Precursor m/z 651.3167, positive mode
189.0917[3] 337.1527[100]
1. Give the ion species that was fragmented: [2M+Na]+
2. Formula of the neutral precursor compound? C18H22N2O3
3. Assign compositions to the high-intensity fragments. 337.1527 C18H22N2NaO3+
4. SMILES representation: Cc1cc(CN(C)C(=O)c2ccc(OC3CCCC3)cc2)no1
5. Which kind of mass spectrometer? Bruker timsTOF Pro 2
6. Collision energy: 40 eV
7. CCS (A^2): 270.3
